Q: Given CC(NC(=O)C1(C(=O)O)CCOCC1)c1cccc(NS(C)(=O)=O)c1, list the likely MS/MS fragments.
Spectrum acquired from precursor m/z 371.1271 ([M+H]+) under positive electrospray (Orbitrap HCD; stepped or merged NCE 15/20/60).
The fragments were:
short (0-5%): 92.0618, 99.0438 [C5H7O2+], 295.1118 [C14H19N2O3S+] | medium (5-30%): 91.0539 [C7H7+], 98.0598 [C5H8NO+], 120.0805 [C8H10N+], 156.0654 [C7H10NO3+], 371.1280 [C16H23N2O6S+] | tall (30-100%): 118.0649 [C8H8N+], 119.0727 [C8H9N+], 174.0762 [C7H12NO4+], 198.0584 [C9H12NO2S+]
